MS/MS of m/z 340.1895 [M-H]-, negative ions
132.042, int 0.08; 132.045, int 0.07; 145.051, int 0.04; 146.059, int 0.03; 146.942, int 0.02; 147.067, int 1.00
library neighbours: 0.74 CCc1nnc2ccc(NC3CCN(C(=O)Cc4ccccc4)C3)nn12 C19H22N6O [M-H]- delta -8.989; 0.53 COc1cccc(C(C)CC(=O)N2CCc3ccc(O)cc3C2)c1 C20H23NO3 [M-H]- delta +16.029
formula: C17H23N7O
fragments: 147.067 C7H7N4-, 132.045 C8H6NO-, 132.042 C6H4N4-
rdbe: 10
smiles: CN1CCOC(CNc2ccnc3c2cnn3C)C1c1cncn1C
instrument: Bruker timsTOF Pro 2
collision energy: 40 eV
ccs: 182.1
